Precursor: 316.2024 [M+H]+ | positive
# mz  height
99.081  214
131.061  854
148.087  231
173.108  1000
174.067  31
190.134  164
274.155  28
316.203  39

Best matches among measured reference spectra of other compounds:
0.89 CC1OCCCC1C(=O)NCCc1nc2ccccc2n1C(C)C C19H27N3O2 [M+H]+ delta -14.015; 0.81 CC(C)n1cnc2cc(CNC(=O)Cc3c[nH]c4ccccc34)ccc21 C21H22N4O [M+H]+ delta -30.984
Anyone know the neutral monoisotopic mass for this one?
315.1947
Which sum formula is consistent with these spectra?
C18H25N3O2
Can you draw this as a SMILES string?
CC1OCCCC1C(=O)NCc1nc2ccccc2n1C(C)C
Which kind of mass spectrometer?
Bruker timsTOF Pro 2
Collision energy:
40 eV
CCS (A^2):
176.8
